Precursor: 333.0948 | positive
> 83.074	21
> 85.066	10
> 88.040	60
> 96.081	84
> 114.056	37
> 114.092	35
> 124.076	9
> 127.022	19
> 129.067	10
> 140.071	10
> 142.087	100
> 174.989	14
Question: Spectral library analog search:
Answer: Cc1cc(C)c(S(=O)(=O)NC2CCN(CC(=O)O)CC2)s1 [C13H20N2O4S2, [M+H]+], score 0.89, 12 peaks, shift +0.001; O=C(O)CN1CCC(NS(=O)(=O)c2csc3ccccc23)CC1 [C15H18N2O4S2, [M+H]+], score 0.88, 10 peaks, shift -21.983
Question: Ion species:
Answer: [M+H]+
Question: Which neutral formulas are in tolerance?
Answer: C12H16F4O6 (-2.3 ppm), C13H20N2O4S2 (+3.2 ppm), C8H18F2N6O2S2 (-7.7 ppm); 89 CHNOPSFCl formulas within 10 ppm
Question: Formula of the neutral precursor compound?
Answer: C13H20N2O4S2
Question: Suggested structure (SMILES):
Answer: Cc1cc(S(=O)(=O)NC2CCN(CC(=O)O)CC2)sc1C
Question: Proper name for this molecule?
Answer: 2-[4-(4,5-dimethylthiophene-2-sulfonamido)piperidin-1-yl]acetic acid
Question: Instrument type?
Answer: Bruker timsTOF Pro 2
Question: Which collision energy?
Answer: 40 eV
Question: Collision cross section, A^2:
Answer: 175.7
